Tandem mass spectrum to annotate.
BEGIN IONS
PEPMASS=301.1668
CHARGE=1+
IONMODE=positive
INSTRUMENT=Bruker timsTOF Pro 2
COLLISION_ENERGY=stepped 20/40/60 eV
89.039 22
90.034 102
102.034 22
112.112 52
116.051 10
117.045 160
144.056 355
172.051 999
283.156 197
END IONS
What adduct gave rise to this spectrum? [M+H]+. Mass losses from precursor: H2O (water) to 283.156. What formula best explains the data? C16H20N4O2. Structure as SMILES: CC(C)(O)CN(C(=O)c1ccc(-c2ncn[nH]2)cc1)C1CC1.
